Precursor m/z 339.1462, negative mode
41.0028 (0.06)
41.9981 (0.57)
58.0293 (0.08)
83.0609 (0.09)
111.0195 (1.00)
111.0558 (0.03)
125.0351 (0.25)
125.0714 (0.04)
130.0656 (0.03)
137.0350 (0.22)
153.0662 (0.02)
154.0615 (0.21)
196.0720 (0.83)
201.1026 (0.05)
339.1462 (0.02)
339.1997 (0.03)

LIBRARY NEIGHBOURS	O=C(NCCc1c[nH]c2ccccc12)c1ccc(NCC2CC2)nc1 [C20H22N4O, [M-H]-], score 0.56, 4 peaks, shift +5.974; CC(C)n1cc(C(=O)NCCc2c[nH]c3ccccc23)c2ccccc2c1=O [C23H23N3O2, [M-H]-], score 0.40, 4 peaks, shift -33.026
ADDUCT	[M-H]-
FORMULA	C18H20N4O3
FRAGMENTS	196.0720 C8H10N3O3-; 154.0615 C6H8N3O2-; 137.0350 C6H5N2O2-; 125.0351 C5H5N2O2-; 111.0195 C4H3N2O2-; 83.0609 C4H7N2-; 58.0293 C2H4NO-; 41.9981 CNO-
DIAGNOSTIC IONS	41.9981 = cyanate
SMILES	Cc1ccc2[nH]cc(CCC(=O)N3CCN4C(=O)NC(=O)C4C3)c2c1
INSTRUMENT	Orbitrap ID-X
COLLISION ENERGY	NCE 45%
